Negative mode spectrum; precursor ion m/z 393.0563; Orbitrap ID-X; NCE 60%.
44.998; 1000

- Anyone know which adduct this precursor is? [M+HCOO]-
- Best-fit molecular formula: C15H17BrN4O
- Tentative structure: O=C(NCc1ccccc1)N1CC(Cn2cc(Br)cn2)C1
